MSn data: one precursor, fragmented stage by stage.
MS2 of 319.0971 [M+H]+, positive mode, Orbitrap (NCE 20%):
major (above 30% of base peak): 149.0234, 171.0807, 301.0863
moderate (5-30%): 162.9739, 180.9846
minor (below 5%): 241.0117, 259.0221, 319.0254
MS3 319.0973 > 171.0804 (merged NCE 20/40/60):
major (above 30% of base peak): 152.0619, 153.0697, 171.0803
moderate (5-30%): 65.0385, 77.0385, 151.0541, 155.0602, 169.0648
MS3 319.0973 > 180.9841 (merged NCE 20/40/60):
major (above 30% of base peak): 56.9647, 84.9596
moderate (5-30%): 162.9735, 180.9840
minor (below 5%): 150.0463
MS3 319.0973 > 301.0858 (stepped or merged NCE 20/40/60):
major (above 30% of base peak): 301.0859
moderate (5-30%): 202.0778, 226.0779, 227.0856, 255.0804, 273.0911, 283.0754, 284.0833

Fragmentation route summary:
C20H15O4+ -(C8H4O3)-> C12H11O+
C20H15O4+ -(H2O)-> C20H13O3+
formula: C20H14O4
smiles: O=C(O)c1ccccc1C(=O)c1ccc(O)c(-c2ccccc2)c1
name: Fendizoic acid
